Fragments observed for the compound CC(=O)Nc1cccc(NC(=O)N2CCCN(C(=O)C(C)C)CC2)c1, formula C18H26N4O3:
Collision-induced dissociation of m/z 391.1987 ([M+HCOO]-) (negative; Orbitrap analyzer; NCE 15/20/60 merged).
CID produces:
41.9981|0.03, 44.9977|0.03, 70.0657|0.18, 86.0606|0.32, 133.0401|0.23, 169.1340|0.04, 175.0506|0.29, 345.1926|1.00
